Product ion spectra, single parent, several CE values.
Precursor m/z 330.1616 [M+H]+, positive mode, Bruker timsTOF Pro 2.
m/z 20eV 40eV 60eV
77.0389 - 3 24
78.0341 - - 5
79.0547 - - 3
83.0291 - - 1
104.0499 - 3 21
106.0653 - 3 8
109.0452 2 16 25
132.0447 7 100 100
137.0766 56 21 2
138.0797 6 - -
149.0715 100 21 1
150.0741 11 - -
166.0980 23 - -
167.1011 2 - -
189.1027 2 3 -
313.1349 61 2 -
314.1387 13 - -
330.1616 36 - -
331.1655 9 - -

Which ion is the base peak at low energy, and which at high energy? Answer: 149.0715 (C8H9N2O+) and 132.0447 (C8H6NO+), respectively.
{"fragments": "313.1349 C18H18FN2O2+; 166.0980 C8H12N3O+; 149.0715 C8H9N2O+; 137.0766 C9H10F+; 132.0447 C8H6NO+; 109.0452 C7H6F+; 104.0499 C7H6N+; 77.0389 C6H5+", "formula": "C18H20FN3O2", "smiles": "N(C(N)=O)c1cccc(CNC(=O)C(C)(C)c2ccccc2F)c1", "name": "N-{[3-(carbamoylamino)phenyl]methyl}-2-(2-fluorophenyl)-2-methylpropanamide"}
